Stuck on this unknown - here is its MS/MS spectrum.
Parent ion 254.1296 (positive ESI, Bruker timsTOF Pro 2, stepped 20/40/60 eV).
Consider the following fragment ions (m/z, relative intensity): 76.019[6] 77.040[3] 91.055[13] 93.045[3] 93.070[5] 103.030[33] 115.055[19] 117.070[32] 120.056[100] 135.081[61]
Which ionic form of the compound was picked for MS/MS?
[M+H]+
State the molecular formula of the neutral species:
C15H15N3O
Top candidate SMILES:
CC(CO)(Nc1ccc(C#N)cn1)c1ccccc1
